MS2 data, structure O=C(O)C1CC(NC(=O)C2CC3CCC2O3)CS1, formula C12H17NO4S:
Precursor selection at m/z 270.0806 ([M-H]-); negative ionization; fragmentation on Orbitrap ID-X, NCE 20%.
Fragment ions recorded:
m/z (Th)	relative abundance
58.9956	18
140.0711	8
180.1023	5
198.0587	3
226.0900	99
270.0797	100
